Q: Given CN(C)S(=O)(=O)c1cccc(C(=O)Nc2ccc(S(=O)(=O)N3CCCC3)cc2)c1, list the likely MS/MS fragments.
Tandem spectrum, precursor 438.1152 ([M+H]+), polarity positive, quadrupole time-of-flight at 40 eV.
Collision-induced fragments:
strong, over 30%: 153.0008 [C7H5O2S+], 184.9907, 196.0429 [C9H10NO2S+], 212.0381 [C9H10NO3S+], 303.0803 [C15H15N2O3S+]. medium, 5 to 30%: 70.0656 [C4H8N+], 151.9930, 168.9963 [C7H5O3S+], 170.0602, 178.0323 [C9H8NOS+], 179.0393, 195.0680, 196.0757 [C13H10NO+], 234.0227 [C11H8NO3S+], 260.0380 [C13H10NO3S+], 324.0001 [C13H10NO5S2+], 367.0414 [C15H15N2O5S2+].
Ion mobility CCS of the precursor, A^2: 187.5
